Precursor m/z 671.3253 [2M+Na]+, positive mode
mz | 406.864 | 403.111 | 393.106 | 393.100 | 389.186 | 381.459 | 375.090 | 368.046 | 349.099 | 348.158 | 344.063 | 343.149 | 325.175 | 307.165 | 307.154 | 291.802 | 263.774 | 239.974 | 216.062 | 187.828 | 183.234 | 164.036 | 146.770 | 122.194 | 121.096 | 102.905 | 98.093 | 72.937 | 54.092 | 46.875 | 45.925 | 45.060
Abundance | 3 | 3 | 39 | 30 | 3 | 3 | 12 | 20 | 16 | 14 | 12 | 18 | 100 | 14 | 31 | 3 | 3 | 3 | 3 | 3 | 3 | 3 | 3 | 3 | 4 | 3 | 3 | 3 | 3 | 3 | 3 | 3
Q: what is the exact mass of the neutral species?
324.1685
Q: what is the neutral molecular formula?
C16H24N2O5
Which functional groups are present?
amide, methoxy, morpholine
Canonical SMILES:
c1(COC)cc(C(=O)N2CC(C)(C)OC3(CCCOC3)C2)no1
Instrument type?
Bruker timsTOF Pro 2
Energy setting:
40 eV
Collision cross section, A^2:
246.7
